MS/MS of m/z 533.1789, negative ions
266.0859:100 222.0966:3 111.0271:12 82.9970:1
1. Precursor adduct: [2M-H]-
2. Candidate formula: C13H17NO3S
3. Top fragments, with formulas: 266.0859 C13H16NO3S-, 222.0966 C12H16NOS-, 111.0271 C6H7S-
4. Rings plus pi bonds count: 6
5. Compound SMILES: CCc1ccsc1C(=O)N1CCC(C(=O)O)CC1
6. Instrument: Bruker timsTOF Pro 2
7. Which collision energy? 20/40/60 eV combined
8. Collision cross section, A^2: 235.8
